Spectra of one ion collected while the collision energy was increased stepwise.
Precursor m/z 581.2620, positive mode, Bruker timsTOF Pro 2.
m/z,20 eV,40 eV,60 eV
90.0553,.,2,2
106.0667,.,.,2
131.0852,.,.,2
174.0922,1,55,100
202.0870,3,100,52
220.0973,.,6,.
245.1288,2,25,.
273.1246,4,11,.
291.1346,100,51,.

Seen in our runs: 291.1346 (C15H19N2O4+) tops the low-energy scan, 174.0922 (C11H12NO+) tops the high-energy scan.
1. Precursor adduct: [2M+H]+
2. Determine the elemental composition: C15H18N2O4
3. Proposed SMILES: CC(NC(=O)Cc1ccc(N2CCCC2=O)cc1)C(=O)O
